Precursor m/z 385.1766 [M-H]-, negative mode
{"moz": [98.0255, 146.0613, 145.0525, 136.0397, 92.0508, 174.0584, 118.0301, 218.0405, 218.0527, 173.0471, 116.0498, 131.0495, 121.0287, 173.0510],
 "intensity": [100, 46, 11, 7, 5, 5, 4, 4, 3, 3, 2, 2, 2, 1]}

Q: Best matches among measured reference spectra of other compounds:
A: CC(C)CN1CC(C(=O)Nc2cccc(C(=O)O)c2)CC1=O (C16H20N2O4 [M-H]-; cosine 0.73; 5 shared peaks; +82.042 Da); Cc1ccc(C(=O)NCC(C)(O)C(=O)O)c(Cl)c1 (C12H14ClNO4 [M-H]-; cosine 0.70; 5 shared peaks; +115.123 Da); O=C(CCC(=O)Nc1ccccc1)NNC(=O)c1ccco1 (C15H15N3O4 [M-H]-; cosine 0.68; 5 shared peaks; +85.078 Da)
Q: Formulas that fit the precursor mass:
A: C21H26N2O5 (-0.8 ppm), C17H30F3O4P (+1.3 ppm), C14H23F5N6O (-3.8 ppm); 86 CHNOPSFCl formulas within 10 ppm
Q: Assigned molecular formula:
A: C21H26N2O5
Q: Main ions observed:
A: 174.0584 C10H8NO2-; 118.0301 C7H4NO-; 98.0255 C4H4NO2-; 92.0508 C6H6N-
Q: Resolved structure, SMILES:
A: CC(OC(=O)c1cccc(N2C(=O)CCC2=O)c1)C(=O)NCC1CCCCC1
Q: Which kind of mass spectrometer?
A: Bruker timsTOF Pro 2
Q: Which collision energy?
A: 60 eV
Q: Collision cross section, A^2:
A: 192.5
